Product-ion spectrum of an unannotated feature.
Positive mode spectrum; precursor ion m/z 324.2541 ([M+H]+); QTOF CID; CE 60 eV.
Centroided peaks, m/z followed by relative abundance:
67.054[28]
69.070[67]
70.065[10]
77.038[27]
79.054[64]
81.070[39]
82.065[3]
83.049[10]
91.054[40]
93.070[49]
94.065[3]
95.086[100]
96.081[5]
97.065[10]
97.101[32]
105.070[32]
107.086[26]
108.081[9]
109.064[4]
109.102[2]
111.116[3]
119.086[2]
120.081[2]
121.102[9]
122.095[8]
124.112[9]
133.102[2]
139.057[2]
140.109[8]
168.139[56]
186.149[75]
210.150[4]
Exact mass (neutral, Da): 323.2460
State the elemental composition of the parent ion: C19H34NO3+
Write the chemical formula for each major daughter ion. 186.149 C10H20NO2+; 168.139 C10H18NO+; 95.086 C7H11+; 93.070 C7H9+; 91.054 C7H7+; 81.070 C6H9+; 79.054 C6H7+; 69.070 C5H9+
What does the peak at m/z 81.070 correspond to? C6H9+
Which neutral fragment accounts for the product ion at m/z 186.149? C9H14O
What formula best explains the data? C19H33NO3
Degrees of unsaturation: 4
Can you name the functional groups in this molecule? amide; alcohol; piperidine
Molecular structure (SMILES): CC1CCCCC1CC(=O)N1CC2(CCOCC2)CCC1CO
